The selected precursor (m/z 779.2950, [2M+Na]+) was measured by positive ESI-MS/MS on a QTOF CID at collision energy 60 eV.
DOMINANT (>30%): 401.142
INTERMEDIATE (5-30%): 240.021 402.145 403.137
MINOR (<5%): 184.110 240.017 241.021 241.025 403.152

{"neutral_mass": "378.1514", "formula": "C21H22N4OS", "fragments": "401.142 C21H22N4NaOS+; 240.021 C10H7N3NaOS+", "smiles": "Cc1cccc(C2CCCN2C(=O)NCc2nnc(-c3ccccc3)s2)c1"}
